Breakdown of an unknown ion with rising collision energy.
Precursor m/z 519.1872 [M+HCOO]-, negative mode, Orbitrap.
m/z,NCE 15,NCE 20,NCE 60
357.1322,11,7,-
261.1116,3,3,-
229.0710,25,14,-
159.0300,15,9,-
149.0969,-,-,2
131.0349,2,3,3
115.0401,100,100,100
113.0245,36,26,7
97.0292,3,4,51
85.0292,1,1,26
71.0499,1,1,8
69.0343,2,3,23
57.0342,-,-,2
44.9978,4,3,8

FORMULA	C25H30O9
SMILES	O=C1OC2C(C1=C)C(OC(=O)C(=CCO)COC(=O)C(C)=CCO)CC(=C)C1CC(=O)C(C)C12
MAIN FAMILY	Asteraceae
